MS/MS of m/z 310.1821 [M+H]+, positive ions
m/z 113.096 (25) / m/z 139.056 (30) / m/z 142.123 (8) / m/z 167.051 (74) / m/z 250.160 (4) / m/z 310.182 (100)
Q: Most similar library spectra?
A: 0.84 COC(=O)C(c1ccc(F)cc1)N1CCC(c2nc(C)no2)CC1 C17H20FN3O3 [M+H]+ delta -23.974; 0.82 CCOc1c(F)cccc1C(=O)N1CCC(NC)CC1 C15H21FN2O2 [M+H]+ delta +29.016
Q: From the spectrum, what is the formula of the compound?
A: C17H24FNO3
Q: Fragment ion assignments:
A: 250.160 C15H21FNO+; 167.051 C9H8FO2+; 142.123 C8H16NO+; 139.056 C8H8FO+; 113.096 C7H13O+
Q: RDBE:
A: 6
Q: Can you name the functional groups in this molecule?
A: ester; methoxy; tertiary amine; benzene ring; aryl fluoride
Q: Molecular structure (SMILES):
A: COC(=O)C(c1ccc(F)cc1)N(C)CCC1CCOCC1
Q: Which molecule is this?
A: methyl 2-(4-fluorophenyl)-2-{methyl[2-(oxan-4-yl)ethyl]amino}acetate
Q: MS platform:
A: Bruker timsTOF Pro 2
Q: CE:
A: 20 eV
Q: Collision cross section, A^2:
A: 174.6
